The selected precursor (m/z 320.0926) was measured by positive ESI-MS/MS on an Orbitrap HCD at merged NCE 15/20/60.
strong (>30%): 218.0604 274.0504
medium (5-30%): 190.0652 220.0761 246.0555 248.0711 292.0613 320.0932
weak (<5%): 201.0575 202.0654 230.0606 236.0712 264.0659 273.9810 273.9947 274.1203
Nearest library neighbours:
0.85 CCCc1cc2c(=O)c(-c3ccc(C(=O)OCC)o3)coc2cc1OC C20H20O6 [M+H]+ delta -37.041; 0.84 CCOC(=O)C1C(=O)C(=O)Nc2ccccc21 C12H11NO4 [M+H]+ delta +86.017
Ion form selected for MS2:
[M+H]+
Monoisotopic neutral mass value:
319.0845
What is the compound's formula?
C19H13NO4
Parent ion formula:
C19H14NO4+
What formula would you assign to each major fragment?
274.0504 C17H8NO3+; 218.0604 C15H8NO+; 190.0652 C14H8N+
Parent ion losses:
C2H6O (ethanol) to 274.0504
To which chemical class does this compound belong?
Anthracenes
Write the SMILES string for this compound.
c1cc2c3c(c(C(=O)OCC)c(=O)[nH]c3c1)-c1ccccc1C2=O
What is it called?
NQDI-1
